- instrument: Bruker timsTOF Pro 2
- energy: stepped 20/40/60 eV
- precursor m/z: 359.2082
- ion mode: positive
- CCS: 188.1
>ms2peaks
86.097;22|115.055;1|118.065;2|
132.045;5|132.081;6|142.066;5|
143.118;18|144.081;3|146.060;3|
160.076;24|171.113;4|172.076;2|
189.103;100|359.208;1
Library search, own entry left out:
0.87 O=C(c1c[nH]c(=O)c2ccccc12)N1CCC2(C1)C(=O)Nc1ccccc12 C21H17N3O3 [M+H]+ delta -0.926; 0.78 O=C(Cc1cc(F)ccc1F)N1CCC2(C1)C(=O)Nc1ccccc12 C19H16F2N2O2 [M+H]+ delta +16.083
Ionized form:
[M+H]+
Mass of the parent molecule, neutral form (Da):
358.2005
Which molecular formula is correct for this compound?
C19H26N4O3
Main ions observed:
189.103 C11H13N2O+, 160.076 C10H10NO+, 143.118 C7H15N2O+, 132.081 C9H10N+, 86.097 C5H12N+
Structural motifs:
amide, lactam, primary amine, benzene ring, pyrrolidine
Please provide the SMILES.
CC(C)CC(NC(=O)CN)C(=O)N1CCC2(C1)C(=O)Nc1ccccc12
